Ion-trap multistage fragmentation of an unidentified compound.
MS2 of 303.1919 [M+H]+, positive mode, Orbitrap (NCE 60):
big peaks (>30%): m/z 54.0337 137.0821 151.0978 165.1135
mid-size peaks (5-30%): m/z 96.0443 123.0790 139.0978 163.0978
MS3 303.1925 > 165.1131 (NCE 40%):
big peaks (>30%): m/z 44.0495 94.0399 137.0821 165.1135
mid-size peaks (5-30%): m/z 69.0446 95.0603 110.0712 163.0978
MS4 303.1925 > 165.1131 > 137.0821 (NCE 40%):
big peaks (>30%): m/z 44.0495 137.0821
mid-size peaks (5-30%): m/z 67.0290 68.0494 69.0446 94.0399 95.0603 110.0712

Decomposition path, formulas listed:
C15H23N6O+ -(C7H10N2O)-> C8H13N4+ -(C2H4)-> C6H9N4+
1. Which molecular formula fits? C15H22N6O
2. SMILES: CCNc1nccc(N2CCN(Cc3cnoc3C)CC2)n1
